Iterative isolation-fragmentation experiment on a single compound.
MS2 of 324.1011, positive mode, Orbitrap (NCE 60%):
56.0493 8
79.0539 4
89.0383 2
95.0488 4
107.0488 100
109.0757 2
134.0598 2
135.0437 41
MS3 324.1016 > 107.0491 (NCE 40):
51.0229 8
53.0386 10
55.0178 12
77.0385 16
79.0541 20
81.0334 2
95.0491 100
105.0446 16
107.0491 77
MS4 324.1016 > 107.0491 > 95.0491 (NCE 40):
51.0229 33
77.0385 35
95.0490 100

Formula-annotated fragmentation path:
C14H18N3O4S+ -(C7H11N3O3S)-> C7H7O+ -(C)-> C6H7O+
Question: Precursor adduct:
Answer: [M+H]+
Question: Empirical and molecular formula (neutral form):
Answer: C14H17N3O4S
Question: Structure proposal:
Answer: CCn1cc(S(=O)(=O)NCc2ccc(C(=O)O)cc2)nc1C
Question: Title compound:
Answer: 4-[(1-ethyl-2-methyl-1H-imidazole-4-sulfonamido)methyl]benzoic acid
